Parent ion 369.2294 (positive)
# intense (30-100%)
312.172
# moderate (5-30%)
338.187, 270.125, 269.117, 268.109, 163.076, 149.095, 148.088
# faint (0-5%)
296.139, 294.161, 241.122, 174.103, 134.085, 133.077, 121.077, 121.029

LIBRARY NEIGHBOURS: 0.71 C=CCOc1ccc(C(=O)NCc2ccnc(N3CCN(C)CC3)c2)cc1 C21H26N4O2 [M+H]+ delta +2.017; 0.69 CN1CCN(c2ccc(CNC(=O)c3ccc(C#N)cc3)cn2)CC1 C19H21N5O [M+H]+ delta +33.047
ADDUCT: [M+H]+
CANDIDATE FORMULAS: C21H28N4O2 (+2.4 ppm), C20H33ClN2O2 (-2.5 ppm), C14H33FN6S2 (+7.9 ppm); 40 CHNOPSFCl formulas within 10 ppm
FORMULA: C21H28N4O2
PRECURSOR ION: C21H29N4O2+
FRAGMENTS: 312.172 C18H22N3O2+; 270.125 C15H16N3O2+; 269.117 C15H15N3O2+
SMILES: CCCOc1cccc(C(=O)NCc2ccnc(N3CCN(C)CC3)c2)c1
INSTRUMENT: Bruker timsTOF Pro 2
COLLISION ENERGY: 40 eV
CCS: 202.2
